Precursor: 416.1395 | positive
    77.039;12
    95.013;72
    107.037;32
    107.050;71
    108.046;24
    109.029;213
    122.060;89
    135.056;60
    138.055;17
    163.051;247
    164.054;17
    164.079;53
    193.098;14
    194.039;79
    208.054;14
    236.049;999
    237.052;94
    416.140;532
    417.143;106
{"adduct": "[M+H]+", "formula": "C19H21N5O4S", "fragments": "194.039 C8H8N3OS+; 163.051 C8H7N2O2+; 122.060 C7H8NO+; 109.029 C6H5O2+; 95.013 C5H3O2+", "smiles": "Cc1occc1-c1nnc(SCC(=O)N2CCN(C(=O)c3ccco3)CC2)n1C", "instrument": "Bruker timsTOF Pro 2", "collision_energy": "20/40/60 eV combined", "ccs": "186.5"}
